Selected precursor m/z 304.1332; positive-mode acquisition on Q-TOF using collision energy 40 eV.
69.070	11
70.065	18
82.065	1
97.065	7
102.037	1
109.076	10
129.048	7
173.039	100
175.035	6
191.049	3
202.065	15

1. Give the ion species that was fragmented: [M+H]+
2. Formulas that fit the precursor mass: C12H21N3O4S (+2.1 ppm), C7H16F3N7O3 (-2.5 ppm), C7H19F2N7O2S (-9.8 ppm); 38 CHNOPSFCl formulas within 10 ppm
3. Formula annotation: C12H21N3O4S
4. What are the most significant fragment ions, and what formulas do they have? 202.065 C7H12N3O2S+, 173.039 C6H9N2O2S+, 109.076 C6H9N2+, 70.065 C4H8N+, 69.070 C5H9+
5. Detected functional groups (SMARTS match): carboxylic acid, sulfonamide, imidazole
6. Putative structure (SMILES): CC(C)c1nc(S(=O)(=O)NCC(C(=O)O)C(C)C)c[nH]1
7. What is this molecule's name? 3-methyl-2-{[2-(propan-2-yl)-1H-imidazole-4-sulfonamido]methyl}butanoic acid
